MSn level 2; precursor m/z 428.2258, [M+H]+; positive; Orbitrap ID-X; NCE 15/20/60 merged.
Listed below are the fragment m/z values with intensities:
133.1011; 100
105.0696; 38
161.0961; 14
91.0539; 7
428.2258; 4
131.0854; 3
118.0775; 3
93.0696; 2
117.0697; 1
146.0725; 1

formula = C25H33NO3S
smiles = CC(C)c1ccc(CN(C(=O)c2ccc(C(C)(C)C)cc2)C2CCS(=O)(=O)C2)cc1
